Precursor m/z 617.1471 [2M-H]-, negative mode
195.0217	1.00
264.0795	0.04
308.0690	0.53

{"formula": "C15H16ClNO4", "fragments": "308.0690 C15H15ClNO4-; 264.0795 C14H15ClNO2-", "smiles": "O=C(O)C1COCCN1C(=O)C1CC1c1ccccc1Cl", "instrument": "Bruker timsTOF Pro 2", "collision_energy": "40 eV", "ccs": "233.9"}
